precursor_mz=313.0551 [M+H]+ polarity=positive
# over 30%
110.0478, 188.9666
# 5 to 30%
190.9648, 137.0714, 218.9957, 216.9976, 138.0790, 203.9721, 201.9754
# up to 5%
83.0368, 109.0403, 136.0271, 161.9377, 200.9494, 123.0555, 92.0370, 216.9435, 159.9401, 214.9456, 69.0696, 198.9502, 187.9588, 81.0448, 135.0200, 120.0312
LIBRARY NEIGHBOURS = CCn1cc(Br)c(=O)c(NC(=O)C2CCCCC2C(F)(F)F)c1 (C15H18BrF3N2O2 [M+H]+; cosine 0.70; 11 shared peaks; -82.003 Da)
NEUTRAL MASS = 312.0473
FORMULA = C13H17BrN2O2
FRAGMENTS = 216.9976 C7H10BrN2O+; 188.9666 C5H6BrN2O+; 137.0714 C7H9N2O+
RDBE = 6
SMILES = CCn1cc(Br)c(=O)c(NC(=O)C(C)C2CC2)c1
INSTRUMENT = Bruker timsTOF Pro 2
COLLISION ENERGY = 60 eV
CCS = 163.7
